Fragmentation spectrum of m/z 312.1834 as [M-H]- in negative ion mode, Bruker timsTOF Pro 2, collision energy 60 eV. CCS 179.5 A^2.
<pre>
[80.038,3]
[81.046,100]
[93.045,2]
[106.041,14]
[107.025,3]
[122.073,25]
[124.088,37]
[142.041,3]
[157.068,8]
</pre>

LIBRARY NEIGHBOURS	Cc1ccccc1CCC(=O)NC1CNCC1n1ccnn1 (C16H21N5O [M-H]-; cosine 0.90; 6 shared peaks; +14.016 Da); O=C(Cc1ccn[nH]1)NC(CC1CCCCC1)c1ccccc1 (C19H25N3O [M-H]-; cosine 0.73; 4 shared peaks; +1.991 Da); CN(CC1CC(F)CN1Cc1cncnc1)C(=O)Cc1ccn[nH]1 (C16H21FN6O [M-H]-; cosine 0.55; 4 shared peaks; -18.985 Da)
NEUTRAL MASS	313.1903
FORMULA	C17H23N5O
FRAGMENTS	124.088 C6H10N3-; 122.073 C6H8N3-; 106.041 C5H4N3-; 81.046 C4H5N2-; 80.038 C4H4N2-
GROUPS	amide, secondary amine, benzene ring, pyrrolidine
SMILES	c1(C)cc(C)ccc1CCC(=O)NC1CNCC1n1ccnn1
